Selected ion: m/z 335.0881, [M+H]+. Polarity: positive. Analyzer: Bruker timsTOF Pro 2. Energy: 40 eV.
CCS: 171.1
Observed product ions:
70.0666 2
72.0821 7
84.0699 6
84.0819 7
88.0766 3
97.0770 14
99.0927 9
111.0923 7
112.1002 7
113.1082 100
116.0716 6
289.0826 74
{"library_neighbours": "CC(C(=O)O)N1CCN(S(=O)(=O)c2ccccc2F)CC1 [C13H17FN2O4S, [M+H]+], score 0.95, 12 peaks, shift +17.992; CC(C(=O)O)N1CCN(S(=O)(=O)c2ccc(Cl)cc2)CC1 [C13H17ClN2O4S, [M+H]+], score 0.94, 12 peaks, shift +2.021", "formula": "C13H16F2N2O4S", "fragments": "289.0826 C12H15F2N2O2S+; 113.1082 C6H13N2+; 97.0770 C5H9N2+", "neutral_losses": "CH2O2 (formic acid (or H2O + CO)) to 289.0826", "name": "2-[4-(2,6-difluorobenzenesulfonyl)piperazin-1-yl]propanoic acid", "smiles": "CC(C(=O)O)N1CCN(S(=O)(=O)c2c(F)cccc2F)CC1"}
